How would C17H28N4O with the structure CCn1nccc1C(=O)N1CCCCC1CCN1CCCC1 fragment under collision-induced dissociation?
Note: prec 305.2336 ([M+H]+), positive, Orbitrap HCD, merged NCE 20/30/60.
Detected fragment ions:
mz & Height & assignment \\
123.055 & 1.00 & C6H7N2O+ \\
234.160 & 0.83 & C13H20N3O+ \\
305.234 & 0.45 & C17H29N4O+ \\
206.129 & 0.10 & C11H16N3O+ \\
95.024 & 0.08 & C4H3N2O+ \\
184.076 & 0.04 &  \\
84.080 & 0.03 & C5H10N+ \\
